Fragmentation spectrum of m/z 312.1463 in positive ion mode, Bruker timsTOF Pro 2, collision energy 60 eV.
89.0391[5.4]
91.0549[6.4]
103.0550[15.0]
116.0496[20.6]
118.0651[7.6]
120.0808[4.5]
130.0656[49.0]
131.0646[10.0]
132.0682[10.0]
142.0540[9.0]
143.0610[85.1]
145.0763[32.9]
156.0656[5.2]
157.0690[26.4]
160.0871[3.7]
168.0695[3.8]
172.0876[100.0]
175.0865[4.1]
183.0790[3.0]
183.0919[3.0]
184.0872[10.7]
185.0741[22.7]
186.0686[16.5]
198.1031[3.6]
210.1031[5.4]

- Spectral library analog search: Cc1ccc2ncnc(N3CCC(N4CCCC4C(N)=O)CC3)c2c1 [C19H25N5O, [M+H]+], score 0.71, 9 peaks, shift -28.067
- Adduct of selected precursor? [M+H]+
- Anyone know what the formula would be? C16H17N5O2
- Which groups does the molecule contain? alcohol; benzene ring; pyrrolidine; pyrimidine
- Assigned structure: Cc1nnc(C2CC(O)CN2c2ncnc3c(C)cccc23)o1
